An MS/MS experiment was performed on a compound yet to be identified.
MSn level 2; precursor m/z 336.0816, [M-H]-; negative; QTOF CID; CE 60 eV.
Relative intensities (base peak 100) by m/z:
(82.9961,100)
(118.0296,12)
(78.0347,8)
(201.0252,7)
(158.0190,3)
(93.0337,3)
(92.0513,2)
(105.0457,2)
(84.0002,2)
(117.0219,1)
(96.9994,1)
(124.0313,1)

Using [M-H]-, the arithmetic 336.0816 + 1.0073 gives 337.0889 Da for M.
83 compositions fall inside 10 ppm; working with C18H15N3O2S (+1.1 ppm; RDBE 13).
MS2 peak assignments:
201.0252 C11H7NOS-, loss of C7H7N2O
118.0296 C7H4NO-, loss of C11H10N2OS
82.9961 C4H3S-, loss of C14H11N3O2
78.0347 C5H4N-, loss of C13H10N2O2S
Cleaved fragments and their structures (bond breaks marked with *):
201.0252 *c1ccc(NC(=O)c2ccsc2)cc1
82.9961 *c1ccsc1
78.0347 *c1ccncc1
The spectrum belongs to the C18H15N3O2S compound O=C(NCc1ccncc1)c1ccc(NC(=O)c2ccsc2)cc1.
